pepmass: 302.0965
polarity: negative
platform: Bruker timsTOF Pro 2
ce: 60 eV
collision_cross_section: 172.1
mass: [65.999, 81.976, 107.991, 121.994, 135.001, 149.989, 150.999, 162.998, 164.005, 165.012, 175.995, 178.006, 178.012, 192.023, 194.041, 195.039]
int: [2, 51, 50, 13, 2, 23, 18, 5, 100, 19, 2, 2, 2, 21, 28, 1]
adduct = [M-H]-
formula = C15H17N3O2S
smiles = CN(Cc1nc2ccsc2c(=O)[nH]1)C(=O)CC1C=CCC1
name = 2-(cyclopent-2-en-1-yl)-N-methyl-N-({4-oxo-3H,4H-thieno[3,2-d]pyrimidin-2-yl}methyl)acetamide
